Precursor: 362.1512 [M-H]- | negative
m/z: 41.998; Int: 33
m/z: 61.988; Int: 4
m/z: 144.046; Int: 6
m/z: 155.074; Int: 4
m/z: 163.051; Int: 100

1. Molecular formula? C21H21N3O3
2. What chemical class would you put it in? Piperazinoazepines
3. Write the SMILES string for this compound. CC1(C)C=CN2C(=O)C3=CCCN3C(=O)C2CC12Nc1ccccc1C2=O
4. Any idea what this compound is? Austamide
5. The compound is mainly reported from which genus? Aspergillus
6. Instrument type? Orbitrap ID-X
7. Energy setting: NCE 60
